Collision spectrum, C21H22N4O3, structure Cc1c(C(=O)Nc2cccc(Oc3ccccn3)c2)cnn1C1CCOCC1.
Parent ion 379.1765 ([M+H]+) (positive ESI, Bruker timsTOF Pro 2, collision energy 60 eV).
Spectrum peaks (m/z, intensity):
82.0295[2]
92.0502[5]
93.0576[3]
109.0405[100]
163.0875[2]
170.0609[10]
187.0873[17]
193.0977[2]
199.0868[3]
213.0666[3]
277.1088[2]
